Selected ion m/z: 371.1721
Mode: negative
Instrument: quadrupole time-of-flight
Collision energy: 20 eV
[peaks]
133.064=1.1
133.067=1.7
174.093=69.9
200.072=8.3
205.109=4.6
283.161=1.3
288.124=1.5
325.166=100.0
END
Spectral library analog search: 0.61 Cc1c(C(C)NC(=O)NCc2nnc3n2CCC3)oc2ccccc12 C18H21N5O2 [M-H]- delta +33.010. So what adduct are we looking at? [M+HCOO]-. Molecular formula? C18H22N4O2. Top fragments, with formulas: 325.166 C18H21N4O2-, 200.072 C12H10NO2-, 174.093 C11H12NO-. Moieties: urea; benzene ring; furan; pyrazole. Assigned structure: Cc1cc(CNC(=O)NC(C)c2oc3ccccc3c2C)n(C)n1.
